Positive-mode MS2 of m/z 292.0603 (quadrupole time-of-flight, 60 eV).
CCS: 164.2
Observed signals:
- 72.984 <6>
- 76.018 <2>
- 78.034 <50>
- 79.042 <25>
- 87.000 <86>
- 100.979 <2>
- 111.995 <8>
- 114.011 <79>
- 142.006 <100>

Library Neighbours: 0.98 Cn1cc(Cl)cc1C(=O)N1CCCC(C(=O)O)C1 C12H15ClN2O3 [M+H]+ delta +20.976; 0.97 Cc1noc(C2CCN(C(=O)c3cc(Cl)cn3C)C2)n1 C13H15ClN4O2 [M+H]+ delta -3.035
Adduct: [M+H]+
Candidate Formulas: C12H10ClN5O2 (+2.5 ppm), C7H15F2N3O3S2 (+2.5 ppm), C7H10ClF4N5O (+7.0 ppm), C8H14N5O3PS (-8.5 ppm); 52 CHNOPSFCl formulas within 10 ppm
Formula: C12H10ClN5O2
Fragments: 142.006 C6H5ClNO+; 114.011 C5H5ClN+; 111.995 C5H3ClN+; 79.042 C5H5N+; 78.034 C5H4N+
Groups: amide, furan, aryl chloride
Smiles: Cn1cc(Cl)cc1C(=O)Nc1nnc(-c2ccco2)[nH]1
